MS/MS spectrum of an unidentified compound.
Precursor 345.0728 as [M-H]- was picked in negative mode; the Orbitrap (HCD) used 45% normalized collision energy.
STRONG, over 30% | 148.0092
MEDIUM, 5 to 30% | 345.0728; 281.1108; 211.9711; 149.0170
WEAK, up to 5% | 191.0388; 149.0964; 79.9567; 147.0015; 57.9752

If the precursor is [M-H]-, then M = 345.0728 + 1.0073 = 346.0801 Da.
Mass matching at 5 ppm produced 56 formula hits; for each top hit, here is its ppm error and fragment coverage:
C15H20FO4PS -0.9 ppm, 96%
C16H20ClFO3S -1.4 ppm, 96%
C17H18N2O2S2 -2.6 ppm, 96%
Coverage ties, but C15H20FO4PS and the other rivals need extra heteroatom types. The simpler C17H18N2O2S2 is right (-2.6 ppm; RDBE 10).
Given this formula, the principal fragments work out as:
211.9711 C7H4N2O2S2-, loss of C10H13
149.0170 C7H5N2S-, loss of C10H12O2S
148.0092 C7H4N2S-, loss of C10H13O2S
Portions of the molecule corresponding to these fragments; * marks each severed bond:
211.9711 *S(=O)(=O)Nc1ccc2ncsc2c1
149.0170 *Nc1ccc2ncsc2c1
148.0092 *Nc1ccc2ncsc2c1
Record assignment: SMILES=Cc1cc(C)c(C)c(S(=O)(=O)Nc2ccc3ncsc3c2)c1C; formula=C17H18N2O2S2
